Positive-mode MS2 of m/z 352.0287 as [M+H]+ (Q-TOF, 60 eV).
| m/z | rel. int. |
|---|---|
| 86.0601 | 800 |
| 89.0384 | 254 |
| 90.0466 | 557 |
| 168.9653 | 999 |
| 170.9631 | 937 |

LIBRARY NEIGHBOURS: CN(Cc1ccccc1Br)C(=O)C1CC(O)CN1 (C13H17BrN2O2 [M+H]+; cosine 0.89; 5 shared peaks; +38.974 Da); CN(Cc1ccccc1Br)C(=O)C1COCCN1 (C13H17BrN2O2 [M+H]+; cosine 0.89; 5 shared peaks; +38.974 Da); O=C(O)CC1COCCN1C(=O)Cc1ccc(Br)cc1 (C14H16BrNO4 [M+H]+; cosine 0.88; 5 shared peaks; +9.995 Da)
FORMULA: C14H14BrN3O3
FRAGMENTS: 168.9653 C7H6Br+, 90.0466 C7H6+, 89.0384 C7H5+, 86.0601 C4H8NO+
SMILES: O=C(Cc1ccccc1Br)N1CCOCC1c1ncon1
